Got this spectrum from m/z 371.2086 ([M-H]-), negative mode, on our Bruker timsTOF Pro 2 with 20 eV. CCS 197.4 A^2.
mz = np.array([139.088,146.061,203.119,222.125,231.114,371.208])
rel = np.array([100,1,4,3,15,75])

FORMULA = C20H28N4O3
GROUPS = amide, tertiary amine, benzene ring
SMILES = CCc1ccccc1NC(=O)CN(C)CC(=O)Nc1cc(C(C)(C)C)no1
